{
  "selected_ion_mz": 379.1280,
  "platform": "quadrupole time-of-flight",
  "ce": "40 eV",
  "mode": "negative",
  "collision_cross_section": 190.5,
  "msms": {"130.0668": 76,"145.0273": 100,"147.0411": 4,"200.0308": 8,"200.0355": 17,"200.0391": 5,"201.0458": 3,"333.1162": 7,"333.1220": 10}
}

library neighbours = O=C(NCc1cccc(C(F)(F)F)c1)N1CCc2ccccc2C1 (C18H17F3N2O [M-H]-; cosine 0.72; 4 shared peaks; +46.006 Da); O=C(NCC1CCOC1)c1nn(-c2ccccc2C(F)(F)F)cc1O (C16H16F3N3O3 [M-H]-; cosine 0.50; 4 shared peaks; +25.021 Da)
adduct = [M+HCOO]-
candidate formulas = C18H17F3N2O (+1.5 ppm), C10H24FN2O7P (-2.2 ppm), C8H18F4N8S (-4.0 ppm), C13H23F4O3P (-6.9 ppm); 62 CHNOPSFCl formulas within 10 ppm
formula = C18H17F3N2O
fragments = 333.1220 C18H16F3N2O-, 147.0411 C7H6F3-, 145.0273 C7H4F3-
smiles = O=C(NCc1ccc(C(F)(F)F)cc1)NC1CCc2ccccc21
name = 3-(2,3-dihydro-1H-inden-1-yl)-1-{[4-(trifluoromethyl)phenyl]methyl}urea
